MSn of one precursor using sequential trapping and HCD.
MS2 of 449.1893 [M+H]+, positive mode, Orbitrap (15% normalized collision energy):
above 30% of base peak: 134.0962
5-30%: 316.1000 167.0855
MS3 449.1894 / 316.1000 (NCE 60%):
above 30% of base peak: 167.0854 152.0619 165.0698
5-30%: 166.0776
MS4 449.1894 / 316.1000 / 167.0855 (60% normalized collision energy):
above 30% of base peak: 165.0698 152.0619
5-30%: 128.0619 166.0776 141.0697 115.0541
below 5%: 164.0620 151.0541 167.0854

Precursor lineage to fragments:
C26H29N2O3S+, minus C9H11N gives C17H18NO3S+, minus C4H7NO3S gives C13H11+
Q: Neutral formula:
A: C26H28N2O3S
Q: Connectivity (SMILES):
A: O=C(CC(c1ccccc1)c1ccccc1)NCCS(=O)(=O)N1CCc2ccccc2C1
